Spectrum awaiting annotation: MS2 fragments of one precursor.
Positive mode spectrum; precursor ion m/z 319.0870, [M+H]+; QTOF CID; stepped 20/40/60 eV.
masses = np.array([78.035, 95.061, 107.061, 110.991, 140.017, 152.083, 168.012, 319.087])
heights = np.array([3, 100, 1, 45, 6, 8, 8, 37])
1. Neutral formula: C14H14N4O3S
2. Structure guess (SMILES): C(NC(=O)CNC(=O)c1cccs1)C(=O)Nc1ccncc1
